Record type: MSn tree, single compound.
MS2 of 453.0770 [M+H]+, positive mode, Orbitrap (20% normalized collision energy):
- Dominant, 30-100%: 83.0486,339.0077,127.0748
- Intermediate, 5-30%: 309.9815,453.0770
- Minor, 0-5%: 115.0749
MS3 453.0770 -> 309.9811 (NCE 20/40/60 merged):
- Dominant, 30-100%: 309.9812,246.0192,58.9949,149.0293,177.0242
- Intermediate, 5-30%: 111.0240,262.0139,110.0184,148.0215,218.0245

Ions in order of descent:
C17H20F3N2O5S2+ -(C7H13NO2)-> C10H7F3NO3S2+
Question: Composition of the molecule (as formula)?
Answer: C17H19F3N2O5S2
Question: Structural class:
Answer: Organoheterocyclic compounds / Azaspirodecane derivatives
Question: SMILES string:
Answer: Cc1sc(C)c(S(=O)(=O)N2CCC3(CC2)OCCO3)c1-c1cc(C(F)(F)F)on1
